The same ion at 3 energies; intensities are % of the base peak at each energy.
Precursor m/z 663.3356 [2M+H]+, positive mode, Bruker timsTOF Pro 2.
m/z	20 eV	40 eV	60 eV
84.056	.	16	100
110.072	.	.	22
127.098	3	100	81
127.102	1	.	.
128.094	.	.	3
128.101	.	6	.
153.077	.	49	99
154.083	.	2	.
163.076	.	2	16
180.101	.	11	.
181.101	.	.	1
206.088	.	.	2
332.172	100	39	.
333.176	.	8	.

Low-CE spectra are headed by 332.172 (C16H22N5O3+); high-CE spectra are headed by 84.056 (C3H6N3+).
Q: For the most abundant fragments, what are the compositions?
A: 332.172 C16H22N5O3+, 180.101 C10H14NO2+, 163.076 C10H11O2+, 153.077 C6H9N4O+, 127.098 C5H11N4+, 110.072 C5H8N3+, 84.056 C3H6N3+
Q: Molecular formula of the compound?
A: C16H21N5O3
Q: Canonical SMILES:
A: CC(NC(=O)NCCc1ccc2c(c1)OCCO2)c1nncn1C
Q: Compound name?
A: 1-[2-(2,3-dihydro-1,4-benzodioxin-6-yl)ethyl]-3-[1-(4-methyl-4H-1,2,4-triazol-3-yl)ethyl]urea
